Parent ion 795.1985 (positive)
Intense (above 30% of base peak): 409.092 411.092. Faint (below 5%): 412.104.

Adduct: [2M+Na]+
Formula: C20H19ClN2O4
Precursor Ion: C40H38Cl2N4NaO8+
Fragments: 409.092 C20H19ClN2NaO4+
Instrument: Bruker timsTOF Pro 2
Collision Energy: 20 eV
Ccs: 262.0
